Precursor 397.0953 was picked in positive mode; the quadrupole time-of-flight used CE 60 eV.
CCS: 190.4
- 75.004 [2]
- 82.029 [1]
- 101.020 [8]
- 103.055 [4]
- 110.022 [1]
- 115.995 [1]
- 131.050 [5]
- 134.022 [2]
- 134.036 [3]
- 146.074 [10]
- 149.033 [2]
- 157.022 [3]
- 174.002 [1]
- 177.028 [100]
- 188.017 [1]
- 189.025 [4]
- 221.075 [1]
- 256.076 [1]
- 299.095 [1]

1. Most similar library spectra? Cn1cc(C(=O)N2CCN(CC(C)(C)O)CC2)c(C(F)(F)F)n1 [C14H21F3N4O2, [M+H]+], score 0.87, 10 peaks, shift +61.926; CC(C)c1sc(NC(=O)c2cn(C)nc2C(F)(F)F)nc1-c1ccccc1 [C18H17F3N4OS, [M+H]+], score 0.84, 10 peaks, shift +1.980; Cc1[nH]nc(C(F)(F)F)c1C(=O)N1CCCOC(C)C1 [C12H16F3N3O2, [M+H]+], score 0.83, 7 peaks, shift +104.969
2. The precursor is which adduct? [M+H]+
3. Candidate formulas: C17H15F3N4O2S (+3.1 ppm), C18H24Cl2F2OS (-3.2 ppm), C11H18ClFN8O3S (-3.8 ppm), C15H23F2N2O2PS2 (-6.7 ppm), C10H18ClF4N6O2P (+6.7 ppm); 218 CHNOPSFCl formulas within 10 ppm
4. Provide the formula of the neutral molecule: C17H15F3N4O2S
5. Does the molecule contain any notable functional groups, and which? amide, methoxy, benzene ring, pyrazole, thiazole, trifluoromethyl
6. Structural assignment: COc1ccc(-c2nc(NC(=O)c3cn(C)nc3C(F)(F)F)sc2C)cc1
